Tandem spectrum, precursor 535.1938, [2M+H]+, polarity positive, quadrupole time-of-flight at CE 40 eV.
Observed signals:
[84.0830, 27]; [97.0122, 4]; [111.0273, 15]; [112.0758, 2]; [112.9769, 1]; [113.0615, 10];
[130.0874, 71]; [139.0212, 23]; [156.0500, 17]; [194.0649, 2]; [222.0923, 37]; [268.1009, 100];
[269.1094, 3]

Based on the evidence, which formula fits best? C13H17NO3S. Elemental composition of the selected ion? C26H35N2O6S2+. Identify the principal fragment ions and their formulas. 268.1009 C13H18NO3S+; 139.0212 C7H7OS+; 130.0874 C6H12NO2+; 111.0273 C6H7S+; 84.0830 C5H10N+. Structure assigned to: 2-cyclopropyl-2-[3-(thiophen-3-yl)propanamido]propanoic acid. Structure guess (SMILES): CC(NC(=O)CCc1ccsc1)(C(=O)O)C1CC1.
